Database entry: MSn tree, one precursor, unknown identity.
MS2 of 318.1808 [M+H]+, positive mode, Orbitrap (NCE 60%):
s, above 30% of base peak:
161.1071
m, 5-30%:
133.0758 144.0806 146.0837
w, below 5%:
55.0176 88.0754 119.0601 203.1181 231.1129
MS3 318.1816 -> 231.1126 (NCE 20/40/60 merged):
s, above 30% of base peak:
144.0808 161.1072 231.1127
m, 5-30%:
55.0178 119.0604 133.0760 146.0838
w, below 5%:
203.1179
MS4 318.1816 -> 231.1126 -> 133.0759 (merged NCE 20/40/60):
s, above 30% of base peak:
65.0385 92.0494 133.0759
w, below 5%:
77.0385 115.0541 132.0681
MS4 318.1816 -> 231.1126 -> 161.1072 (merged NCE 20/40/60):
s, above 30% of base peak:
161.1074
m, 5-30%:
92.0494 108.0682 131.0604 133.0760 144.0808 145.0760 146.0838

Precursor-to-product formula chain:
C17H24N3O3+ -(C4H9NO)-> C13H15N2O2+ -(C5H6O2)-> C8H9N2+
C17H24N3O3+ -(C4H9NO)-> C13H15N2O2+ -(C3H2O2)-> C10H13N2+
Question: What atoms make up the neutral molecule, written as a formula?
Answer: C17H23N3O3
Question: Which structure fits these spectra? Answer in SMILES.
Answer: CC1(C)Nc2ccccc2N(CCC(=O)N2CCOCC2)C1=O
Question: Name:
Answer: 3,3-dimethyl-1-[3-(4-morpholinyl)-3-oxopropyl]-3,4-dihydro-2(1H)-quinoxalinone
